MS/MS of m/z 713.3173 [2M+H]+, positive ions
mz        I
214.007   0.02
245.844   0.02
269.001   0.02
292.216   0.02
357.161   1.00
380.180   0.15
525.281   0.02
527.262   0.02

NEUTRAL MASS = 356.1558
FORMULA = C20H24N2O2S
INSTRUMENT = Bruker timsTOF Pro 2
COLLISION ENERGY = 40 eV
CCS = 264.4
